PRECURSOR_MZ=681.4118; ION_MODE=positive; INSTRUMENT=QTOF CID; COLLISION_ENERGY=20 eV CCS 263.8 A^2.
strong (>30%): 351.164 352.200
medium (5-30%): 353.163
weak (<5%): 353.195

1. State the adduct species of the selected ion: [2M+Na]+
2. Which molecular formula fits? C19H27N3O2
3. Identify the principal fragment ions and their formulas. 352.200 C19H27N3NaO2+
